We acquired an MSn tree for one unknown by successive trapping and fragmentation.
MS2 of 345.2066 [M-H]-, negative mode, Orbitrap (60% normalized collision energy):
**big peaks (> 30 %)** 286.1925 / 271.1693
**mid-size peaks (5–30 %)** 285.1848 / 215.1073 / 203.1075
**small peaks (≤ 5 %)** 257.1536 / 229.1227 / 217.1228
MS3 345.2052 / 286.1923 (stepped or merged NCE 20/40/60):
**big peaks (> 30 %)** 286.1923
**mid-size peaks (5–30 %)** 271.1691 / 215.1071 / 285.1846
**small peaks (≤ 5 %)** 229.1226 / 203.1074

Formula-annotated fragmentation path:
C21H29O4-, minus C2H3O2 gives C19H26O2-
Question: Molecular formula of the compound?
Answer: C21H30O4
Question: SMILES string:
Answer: COC(=O)C12CCCC(C)(C)C1CCc1cc(C(C)C)c(O)c(O)c12
Question: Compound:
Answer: Methyl Carnosate
